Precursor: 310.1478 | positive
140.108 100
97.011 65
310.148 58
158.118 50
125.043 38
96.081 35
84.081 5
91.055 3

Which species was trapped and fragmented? [M+H]+
Possible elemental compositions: C16H21ClFN3 (-0.9 ppm), C14H17F2N5O (+1.3 ppm), C16H23NO3S (+2.1 ppm), C11H24ClN5OS (+4.9 ppm), C16H20FNO4 (+9.3 ppm); 25 CHNOPSFCl formulas within 10 ppm
Which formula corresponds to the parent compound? C16H23NO3S
Which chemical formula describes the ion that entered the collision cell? C16H24NO3S+
Substructure-indicative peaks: 84.081 = tetrahydropyridinium (piperidine type)
Annotated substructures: carboxylic acid, amide, piperidine, thiophene
Any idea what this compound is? 3-{1-[2-methyl-3-(thiophen-2-yl)propanoyl]piperidin-3-yl}propanoic acid
Molecular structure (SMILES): CC(Cc1cccs1)C(=O)N1CCCC(CCC(=O)O)C1
Instrument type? Bruker timsTOF Pro 2
Which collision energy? 20/40/60 eV combined
Collision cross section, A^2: 167.0
